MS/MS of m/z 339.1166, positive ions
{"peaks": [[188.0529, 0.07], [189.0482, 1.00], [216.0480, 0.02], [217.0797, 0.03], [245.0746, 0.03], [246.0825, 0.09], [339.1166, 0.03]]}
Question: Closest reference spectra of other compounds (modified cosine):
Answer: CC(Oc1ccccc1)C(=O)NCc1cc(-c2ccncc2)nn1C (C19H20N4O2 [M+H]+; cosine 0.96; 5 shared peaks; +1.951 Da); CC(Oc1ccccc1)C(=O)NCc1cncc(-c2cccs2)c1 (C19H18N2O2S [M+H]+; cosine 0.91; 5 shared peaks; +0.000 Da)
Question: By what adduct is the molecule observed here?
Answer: [M+H]+
Question: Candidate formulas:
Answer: C15H21ClF2O4 (-0.9 ppm), C19H18N2O2S (+1.3 ppm), C13H24Cl2N4S (-1.6 ppm), C14H19ClN6S (+3.8 ppm); 41 CHNOPSFCl formulas within 5 ppm
Question: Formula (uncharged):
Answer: C19H18N2O2S
Question: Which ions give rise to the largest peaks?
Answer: 246.0825 C13H14N2OS+, 217.0797 C12H13N2S+, 189.0482 C10H9N2S+
Question: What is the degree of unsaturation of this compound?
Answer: 12
Question: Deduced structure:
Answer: C(C)(Oc1ccccc1)C(=O)NCc1ccnc(-c2ccsc2)c1
Question: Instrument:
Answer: Orbitrap ID-X
Question: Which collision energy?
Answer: NCE 45%
